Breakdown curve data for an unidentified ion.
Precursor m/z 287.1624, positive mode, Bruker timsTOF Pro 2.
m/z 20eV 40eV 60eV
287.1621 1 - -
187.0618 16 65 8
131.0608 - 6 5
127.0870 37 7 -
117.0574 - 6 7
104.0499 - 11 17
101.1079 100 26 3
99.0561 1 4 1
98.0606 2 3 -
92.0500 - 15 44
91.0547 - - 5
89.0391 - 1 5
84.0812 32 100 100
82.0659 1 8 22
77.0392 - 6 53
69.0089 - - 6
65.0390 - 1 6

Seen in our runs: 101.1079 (C5H13N2+) tops the low-energy scan, 84.0812 (C5H10N+) tops the high-energy scan.
What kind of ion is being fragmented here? [M+H]+
Product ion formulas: 187.0618 C9H7N4O+, 127.0870 C6H11N2O+, 101.1079 C5H13N2+, 92.0500 C6H6N+, 84.0812 C5H10N+, 82.0659 C5H8N+, 77.0392 C6H5+
What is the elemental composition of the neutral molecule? C14H18N6O
Suggested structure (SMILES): N1(C(=O)Nc2cnn(-c3ccccc3)n2)CCC(N)C1C
Assigned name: (2S,3S)-3-amino-2-methyl-N-(2-phenyl-2H-1,2,3-triazol-4-yl)pyrrolidine-1-carboxamide
